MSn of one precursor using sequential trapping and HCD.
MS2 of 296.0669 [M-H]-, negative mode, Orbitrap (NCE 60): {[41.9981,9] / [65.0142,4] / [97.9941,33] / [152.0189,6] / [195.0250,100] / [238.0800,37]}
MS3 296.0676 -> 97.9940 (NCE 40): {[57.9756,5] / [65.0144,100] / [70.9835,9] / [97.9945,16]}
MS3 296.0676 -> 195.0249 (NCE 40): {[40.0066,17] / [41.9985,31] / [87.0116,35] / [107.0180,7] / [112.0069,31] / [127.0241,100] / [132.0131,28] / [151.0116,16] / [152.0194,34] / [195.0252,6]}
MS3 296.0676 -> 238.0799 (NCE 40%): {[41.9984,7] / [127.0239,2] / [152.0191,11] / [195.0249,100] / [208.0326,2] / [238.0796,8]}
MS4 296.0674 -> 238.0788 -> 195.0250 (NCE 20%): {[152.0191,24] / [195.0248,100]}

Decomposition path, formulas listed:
C13H12F2N3OS- -(C10H10F2NO)-> C3H2N2S-
C13H12F2N3OS- -(C2H2S)-> C11H10F2N3O-
Q: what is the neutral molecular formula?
C13H13F2N3OS
Resolved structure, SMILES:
CCCNc1c(F)cc(C(=O)Nc2nccs2)cc1F
